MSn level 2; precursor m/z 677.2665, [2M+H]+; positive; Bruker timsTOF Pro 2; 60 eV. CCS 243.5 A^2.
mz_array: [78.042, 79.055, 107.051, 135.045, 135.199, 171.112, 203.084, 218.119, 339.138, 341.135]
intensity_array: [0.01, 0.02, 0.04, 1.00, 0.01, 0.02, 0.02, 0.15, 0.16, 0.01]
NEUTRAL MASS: 338.1300
FORMULA: C16H22N2O4S
SMILES: Cc1ccc(C(=O)N2CCCC(N3CCCS3(=O)=O)C2)cc1O
